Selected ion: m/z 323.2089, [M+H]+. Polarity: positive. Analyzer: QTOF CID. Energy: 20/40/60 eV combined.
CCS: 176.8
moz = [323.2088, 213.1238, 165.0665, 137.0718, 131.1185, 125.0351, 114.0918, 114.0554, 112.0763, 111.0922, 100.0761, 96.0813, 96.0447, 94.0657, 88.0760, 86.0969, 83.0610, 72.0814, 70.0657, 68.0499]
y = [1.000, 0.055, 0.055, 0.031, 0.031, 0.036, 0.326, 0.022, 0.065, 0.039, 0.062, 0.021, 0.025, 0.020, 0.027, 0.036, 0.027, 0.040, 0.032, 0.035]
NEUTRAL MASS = 322.2005
FORMULA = C16H26N4O3
RDBE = 6
SMILES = CN1CCOC(CNC(=O)CCc2nc(C3CCCC3)no2)C1
